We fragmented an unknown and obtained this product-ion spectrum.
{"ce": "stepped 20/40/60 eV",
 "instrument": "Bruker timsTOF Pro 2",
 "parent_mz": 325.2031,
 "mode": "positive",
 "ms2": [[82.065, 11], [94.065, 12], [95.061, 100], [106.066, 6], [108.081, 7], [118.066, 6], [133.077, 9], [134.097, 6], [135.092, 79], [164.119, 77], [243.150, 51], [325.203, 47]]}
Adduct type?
[M+H]+
Neutral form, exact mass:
324.1950
Precursor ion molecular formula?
C19H25N4O+
Propose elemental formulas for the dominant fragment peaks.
243.150 C15H19N2O+, 164.119 C9H14N3+, 135.092 C8H11N2+, 95.061 C5H7N2+, 94.065 C6H8N+
m/z 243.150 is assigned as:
C15H19N2O+
Identify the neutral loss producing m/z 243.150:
C4H6N2
Q: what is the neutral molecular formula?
C19H24N4O
What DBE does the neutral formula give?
10
Groups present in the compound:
amide; tertiary amine; benzene ring; pyrrolidine; pyrazole
Which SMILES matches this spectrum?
Cn1cc(C2CCCN2CC(=O)N2CCCc3ccccc32)cn1
